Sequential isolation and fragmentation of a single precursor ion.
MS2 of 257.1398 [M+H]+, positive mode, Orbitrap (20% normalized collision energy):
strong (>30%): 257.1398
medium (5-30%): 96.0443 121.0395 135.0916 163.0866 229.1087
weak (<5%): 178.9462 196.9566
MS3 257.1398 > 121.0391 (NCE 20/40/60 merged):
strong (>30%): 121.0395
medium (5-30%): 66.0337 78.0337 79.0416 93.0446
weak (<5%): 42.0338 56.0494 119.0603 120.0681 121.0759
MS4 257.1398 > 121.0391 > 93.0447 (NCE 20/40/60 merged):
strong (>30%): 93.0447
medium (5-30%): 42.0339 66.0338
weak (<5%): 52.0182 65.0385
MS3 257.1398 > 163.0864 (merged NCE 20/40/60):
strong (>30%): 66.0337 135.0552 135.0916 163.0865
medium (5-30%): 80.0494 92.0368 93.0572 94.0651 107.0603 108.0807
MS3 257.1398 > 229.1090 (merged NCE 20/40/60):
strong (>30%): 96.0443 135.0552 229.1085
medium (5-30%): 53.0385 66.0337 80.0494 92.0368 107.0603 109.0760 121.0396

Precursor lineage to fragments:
C14H17N4O+ -(C8H12N2)-> C6H5N2O+ -(CO)-> C5H5N2+
C14H17N4O+ -(C5H6N2)-> C9H11N2O+
C14H17N4O+ -(C2H4)-> C12H13N4O+
- From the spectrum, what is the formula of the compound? C14H16N4O
- Canonical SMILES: Cn1ncc(C2CCC2)c1C(=O)Nc1ccncc1
- Assigned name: 4-cyclobutyl-1-methyl-N-(pyridin-4-yl)-1H-pyrazole-5-carboxamide
